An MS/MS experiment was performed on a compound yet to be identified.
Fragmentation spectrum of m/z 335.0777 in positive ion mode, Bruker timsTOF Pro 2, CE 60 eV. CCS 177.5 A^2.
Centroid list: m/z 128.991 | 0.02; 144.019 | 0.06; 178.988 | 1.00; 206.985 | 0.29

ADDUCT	[M+H]+
FORMULA	C14H14ClF3N2O2
SMILES	O=C1CCCC(CNC(=O)c2ccc(Cl)c(C(F)(F)F)c2)N1
